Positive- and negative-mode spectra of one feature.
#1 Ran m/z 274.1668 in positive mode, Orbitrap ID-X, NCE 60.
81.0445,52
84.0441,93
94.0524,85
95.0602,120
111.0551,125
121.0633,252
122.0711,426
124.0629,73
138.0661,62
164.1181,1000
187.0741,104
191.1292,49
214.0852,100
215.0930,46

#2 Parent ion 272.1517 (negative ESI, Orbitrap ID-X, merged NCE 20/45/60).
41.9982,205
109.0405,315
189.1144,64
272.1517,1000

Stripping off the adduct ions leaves 273.1595 from 274.1668 as [M+H]+; 273.1590 from 272.1517 as [M-H]-.
Formula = C14H19N5O
Fragments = from the [M-H]- precursor, 109.0405 C5H5N2O-; 41.9982 CNO-
Smiles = Cc1cc(=O)[nH]c(CNc2cc(CC(C)C)ncn2)n1
